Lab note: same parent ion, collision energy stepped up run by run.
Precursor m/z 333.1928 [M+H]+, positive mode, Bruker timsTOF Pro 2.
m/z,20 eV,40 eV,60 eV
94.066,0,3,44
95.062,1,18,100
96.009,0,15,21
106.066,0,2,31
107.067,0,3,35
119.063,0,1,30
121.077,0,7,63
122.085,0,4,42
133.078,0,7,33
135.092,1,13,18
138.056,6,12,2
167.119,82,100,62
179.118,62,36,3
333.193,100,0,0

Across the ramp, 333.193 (C17H25N4O3+) is the base peak at the low end and 95.062 (C5H7N2+) at the high end.
Fragment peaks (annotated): 179.118 C10H15N2O+; 167.119 C9H15N2O+; 138.056 C7H8NO2+; 135.092 C8H11N2+; 133.078 C8H9N2+; 122.085 C7H10N2+; 121.077 C7H9N2+; 119.063 C7H7N2+. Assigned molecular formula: C17H24N4O3. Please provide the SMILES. CC(C)c1nocc1C(=O)NCC1CCCOC1c1ccnn1C. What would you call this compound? rac-N-{[(2R,3S)-2-(1-methyl-1H-pyrazol-5-yl)oxan-3-yl]methyl}-3-(propan-2-yl)-1,2-oxazole-4-carboxamide.
